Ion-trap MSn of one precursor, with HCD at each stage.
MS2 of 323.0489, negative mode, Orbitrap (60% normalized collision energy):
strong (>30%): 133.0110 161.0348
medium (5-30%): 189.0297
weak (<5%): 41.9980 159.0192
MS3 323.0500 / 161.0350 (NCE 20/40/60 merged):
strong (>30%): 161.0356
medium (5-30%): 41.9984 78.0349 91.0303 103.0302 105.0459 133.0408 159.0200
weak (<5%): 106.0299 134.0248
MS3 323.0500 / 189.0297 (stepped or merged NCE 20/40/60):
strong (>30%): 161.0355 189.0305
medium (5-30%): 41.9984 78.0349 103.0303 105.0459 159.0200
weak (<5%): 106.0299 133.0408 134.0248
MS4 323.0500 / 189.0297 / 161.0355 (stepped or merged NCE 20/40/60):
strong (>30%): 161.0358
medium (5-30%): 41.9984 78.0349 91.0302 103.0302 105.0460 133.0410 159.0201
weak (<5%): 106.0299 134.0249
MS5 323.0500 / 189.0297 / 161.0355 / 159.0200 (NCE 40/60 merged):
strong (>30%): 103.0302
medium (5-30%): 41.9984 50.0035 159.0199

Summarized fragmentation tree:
C17H11N2O3S-, minus C9H6OS gives C8H5N2O2-
C17H11N2O3S-, minus C8H6S gives C9H5N2O3-, minus CO gives C8H5N2O2-, minus H2 gives C8H3N2O2-
- Which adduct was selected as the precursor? [M-H]-
- Which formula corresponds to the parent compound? C17H12N2O3S
- Annotation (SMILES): O=C1COc2ccc(NC(=O)c3cc4ccccc4s3)cc2N1
